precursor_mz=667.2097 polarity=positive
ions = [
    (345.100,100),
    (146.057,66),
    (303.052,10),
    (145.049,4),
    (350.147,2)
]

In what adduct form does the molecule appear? [2M+Na]+
Neutral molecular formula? C14H18N4O3S
Ion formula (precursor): C28H36N8NaO6S2+
Note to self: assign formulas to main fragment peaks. 303.052 C11H12N4NaO3S+, 145.049 C5H6N4Na+
RDBE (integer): 8
What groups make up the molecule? sulfonamide; benzene ring
Structure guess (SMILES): CC(C)Oc1ccc(S(=O)(=O)N2CCCn3ncnc32)cc1
MS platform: Bruker timsTOF Pro 2
Which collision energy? 60 eV
Collision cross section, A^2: 261.4
